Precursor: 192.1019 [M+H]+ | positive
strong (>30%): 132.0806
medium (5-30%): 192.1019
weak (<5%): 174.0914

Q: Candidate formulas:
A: C11H13NO2 (0.0 ppm), C6H14ClN5 (+4.5 ppm)
Q: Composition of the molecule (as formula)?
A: C11H13NO2
Q: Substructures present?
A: carboxylic acid; aniline nitrogen; benzene ring
Q: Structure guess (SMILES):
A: CN1CC(CC(=O)O)c2ccccc21
Q: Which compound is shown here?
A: 2-(1-methyl-2,3-dihydro-1H-indol-3-yl)acetic acid
Q: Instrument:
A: Orbitrap ID-X
Q: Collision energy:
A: 30% (normalized)
